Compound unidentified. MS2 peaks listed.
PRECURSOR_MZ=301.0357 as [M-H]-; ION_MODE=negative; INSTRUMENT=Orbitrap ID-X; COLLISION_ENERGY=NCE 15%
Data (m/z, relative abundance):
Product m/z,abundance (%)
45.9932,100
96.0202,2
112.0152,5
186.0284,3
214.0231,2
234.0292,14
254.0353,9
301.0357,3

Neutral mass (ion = [M-H]-): 301.0357 + 1.0073 = 302.0430 Da.
For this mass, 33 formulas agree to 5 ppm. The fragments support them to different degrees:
C7H12ClFN4O6 +0.1 ppm, 100%
C11H6F4N4O2 +1.0 ppm, 100%
C8H7F5N4O3 -2.8 ppm, 98%
The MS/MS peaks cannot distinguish C8H7F5N4O3 from C11H6F4N4O2. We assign C8H7F5N4O3 (-2.8 ppm error, RDBE 5).
Observed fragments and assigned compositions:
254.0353 C8H5F5N3O-, loss of HNO2
234.0292 C8H4F4N3O-, loss of FH2NO2
112.0152 C3H2N3O2-, loss of C5H4F5NO
45.9932 NO2-, loss of C8H6F5N3O
Here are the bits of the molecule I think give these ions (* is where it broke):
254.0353 *c1nccn1CC(=O)NCC(F)(F)C(F)(F)F
112.0152 *n1ccnc1[N+](=O)[O-]
We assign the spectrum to EF-5, formula C8H7F5N4O3, SMILES O=C(Cn1ccnc1[N+](=O)[O-])NCC(F)(F)C(F)(F)F.
